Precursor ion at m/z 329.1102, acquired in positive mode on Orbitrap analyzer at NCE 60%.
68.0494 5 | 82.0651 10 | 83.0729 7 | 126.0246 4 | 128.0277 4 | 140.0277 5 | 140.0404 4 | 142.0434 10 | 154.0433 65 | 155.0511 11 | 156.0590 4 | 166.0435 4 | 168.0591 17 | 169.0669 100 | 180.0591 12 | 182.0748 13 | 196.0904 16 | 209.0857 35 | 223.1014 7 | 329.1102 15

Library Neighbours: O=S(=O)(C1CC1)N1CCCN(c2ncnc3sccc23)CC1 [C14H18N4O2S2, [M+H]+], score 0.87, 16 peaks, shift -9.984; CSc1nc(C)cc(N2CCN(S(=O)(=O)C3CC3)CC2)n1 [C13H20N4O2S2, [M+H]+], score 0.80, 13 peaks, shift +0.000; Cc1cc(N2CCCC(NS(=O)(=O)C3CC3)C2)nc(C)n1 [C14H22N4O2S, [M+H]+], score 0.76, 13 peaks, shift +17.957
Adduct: [M+H]+
Formula: C13H20N4O2S2
Smiles: O=S(=O)(C1CC1)N1CCCN(c2ccnc(SC)n2)CC1
